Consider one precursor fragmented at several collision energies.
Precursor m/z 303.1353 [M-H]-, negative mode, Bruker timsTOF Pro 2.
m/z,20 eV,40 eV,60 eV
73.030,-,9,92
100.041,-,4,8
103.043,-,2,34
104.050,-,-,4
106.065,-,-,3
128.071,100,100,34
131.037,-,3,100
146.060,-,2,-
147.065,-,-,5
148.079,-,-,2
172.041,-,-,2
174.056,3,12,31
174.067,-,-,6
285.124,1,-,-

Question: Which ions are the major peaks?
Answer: 174.056 C10H8NO2-, 128.071 C6H10NO2-, 103.043 C7H5N-, 73.030 C3H5O2-
Question: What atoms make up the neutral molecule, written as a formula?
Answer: C16H20N2O4
Question: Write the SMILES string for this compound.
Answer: CC(=O)Nc1ccc(CC(=O)N(C2CC2)C(C)C(=O)O)cc1
